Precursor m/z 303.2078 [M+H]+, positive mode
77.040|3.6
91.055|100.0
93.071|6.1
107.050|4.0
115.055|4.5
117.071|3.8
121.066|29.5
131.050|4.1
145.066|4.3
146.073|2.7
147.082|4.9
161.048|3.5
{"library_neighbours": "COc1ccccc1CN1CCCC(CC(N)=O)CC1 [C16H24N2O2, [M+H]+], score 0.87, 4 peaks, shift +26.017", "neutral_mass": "302.1994", "formula": "C18H26N2O2", "groups": "amide; methoxy; primary amine; benzene ring; pyrrolidine", "smiles": "COc1ccccc1CC1CCCN1C(=O)CC1(N)CCC1", "instrument": "Bruker timsTOF Pro 2", "collision_energy": "60 eV"}
